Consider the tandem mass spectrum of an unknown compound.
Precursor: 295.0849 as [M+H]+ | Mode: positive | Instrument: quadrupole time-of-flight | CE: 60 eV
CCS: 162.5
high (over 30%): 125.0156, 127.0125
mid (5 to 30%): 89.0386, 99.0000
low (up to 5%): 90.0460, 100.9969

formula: C14H15ClN2O3
smiles: N(CC)(Cc1nc(C(=O)O)co1)Cc1ccccc1Cl
name: 2-({[(2-chlorophenyl)methyl](ethyl)amino}methyl)-1,3-oxazole-4-carboxylic acid
